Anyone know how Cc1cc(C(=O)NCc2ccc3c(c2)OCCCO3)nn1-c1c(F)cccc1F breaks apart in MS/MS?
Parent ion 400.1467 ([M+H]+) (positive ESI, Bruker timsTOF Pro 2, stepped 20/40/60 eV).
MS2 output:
77.0386 3 [C6H5+]
79.0542 2 [C6H7+]
107.0492 3 [C7H7O+]
117.0701 3 [C9H9+]
123.0444 5 [C7H7O2+]
135.0446 28 [C8H7O2+]
163.0761 100
221.0526 9 [C11H7F2N2O+]
250.0792 3 [C12H10F2N3O+]
CCS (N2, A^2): 200.6
